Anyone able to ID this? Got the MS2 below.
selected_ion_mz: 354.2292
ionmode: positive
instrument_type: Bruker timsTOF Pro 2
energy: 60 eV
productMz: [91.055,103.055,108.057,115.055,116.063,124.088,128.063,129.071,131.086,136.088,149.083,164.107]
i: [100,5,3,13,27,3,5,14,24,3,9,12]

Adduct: [M+H]+
Neutral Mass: 353.2216
Precursor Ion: C20H28N5O+
Fragments: 131.086 C10H11+; 116.063 C9H8+; 91.055 C7H7+
Diagnostic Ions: 91.055 = benzyl/tropylium
Formula: C20H27N5O
Rdbe: 10
Groups: amide, tertiary amine, aniline nitrogen, benzene ring, piperazine, pyrazole
Smiles: Cc1cc(N2CCN(CC(=O)NC(c3ccccc3)C3CC3)CC2)n[nH]1
